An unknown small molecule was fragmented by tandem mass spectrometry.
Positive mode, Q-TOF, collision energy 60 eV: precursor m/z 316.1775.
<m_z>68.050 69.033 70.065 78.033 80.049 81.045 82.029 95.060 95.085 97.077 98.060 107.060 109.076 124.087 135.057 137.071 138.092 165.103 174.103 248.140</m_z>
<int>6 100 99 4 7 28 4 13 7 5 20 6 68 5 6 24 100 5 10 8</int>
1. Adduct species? [M+H]+
2. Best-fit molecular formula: C16H21N5O2
3. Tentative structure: O=C(CCCn1cccn1)N1CCCC1c1noc(C2CC2)n1
